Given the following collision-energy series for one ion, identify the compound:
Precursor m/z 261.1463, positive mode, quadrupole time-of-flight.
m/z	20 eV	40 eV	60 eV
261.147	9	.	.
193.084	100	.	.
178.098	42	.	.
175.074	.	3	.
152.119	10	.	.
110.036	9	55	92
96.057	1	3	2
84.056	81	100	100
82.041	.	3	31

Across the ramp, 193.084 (C7H9N6O+) is the base peak at the low end and 84.056 (C3H6N3+) at the high end.
Q: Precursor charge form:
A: [M+H]+
Q: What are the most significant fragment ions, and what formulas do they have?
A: 193.084 C7H9N6O+; 178.098 C9H12N3O+; 152.119 C8H14N3+; 110.036 C4H4N3O+; 84.056 C3H6N3+; 82.041 C3H4N3+
Q: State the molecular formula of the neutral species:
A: C12H16N6O
Q: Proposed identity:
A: 3-[1-(1-cyclopropylethyl)-1H-pyrazol-5-yl]-1-(1H-pyrazol-3-yl)urea
Q: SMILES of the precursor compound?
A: CC(C1CC1)n1nccc1NC(=O)Nc1cc[nH]n1
